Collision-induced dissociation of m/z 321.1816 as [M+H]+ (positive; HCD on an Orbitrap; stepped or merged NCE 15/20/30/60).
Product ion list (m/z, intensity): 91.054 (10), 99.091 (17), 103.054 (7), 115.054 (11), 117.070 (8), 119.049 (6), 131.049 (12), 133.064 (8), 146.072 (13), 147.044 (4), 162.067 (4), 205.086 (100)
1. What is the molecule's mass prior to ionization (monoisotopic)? 320.1736
2. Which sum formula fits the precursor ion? C17H25N2O4+
3. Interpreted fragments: 205.086 C12H13O3+; 146.072 C10H10O+; 99.091 C5H11N2+
4. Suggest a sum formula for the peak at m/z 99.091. C5H11N2+
5. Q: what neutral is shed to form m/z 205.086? C5H12N2O
6. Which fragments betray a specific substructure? 91.054 = benzyl/tropylium
7. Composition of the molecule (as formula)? C17H24N2O4
8. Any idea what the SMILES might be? C=CCc1cc(C(=O)NCCCC(=O)NC)cc(OC)c1OC
